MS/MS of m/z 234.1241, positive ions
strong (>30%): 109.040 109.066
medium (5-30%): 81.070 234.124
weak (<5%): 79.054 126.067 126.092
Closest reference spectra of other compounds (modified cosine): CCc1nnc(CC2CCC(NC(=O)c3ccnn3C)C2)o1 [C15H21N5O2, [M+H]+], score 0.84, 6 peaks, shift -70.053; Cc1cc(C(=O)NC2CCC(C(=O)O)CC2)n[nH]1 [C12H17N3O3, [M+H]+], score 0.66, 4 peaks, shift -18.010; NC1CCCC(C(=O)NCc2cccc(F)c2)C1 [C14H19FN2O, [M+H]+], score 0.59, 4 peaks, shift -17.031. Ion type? [M+H-CH3OH]+. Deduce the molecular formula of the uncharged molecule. C13H19N3O3. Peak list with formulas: 109.066 C7H9O+; 109.040 C5H5N2O+; 81.070 C6H9+. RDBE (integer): 6. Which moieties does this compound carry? ester; amide; methoxy; pyrazole. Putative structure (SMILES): COC(=O)C1CCCCC1NC(=O)c1cn[nH]c1C. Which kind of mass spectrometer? Bruker timsTOF Pro 2. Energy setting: 20 eV. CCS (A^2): 151.8.
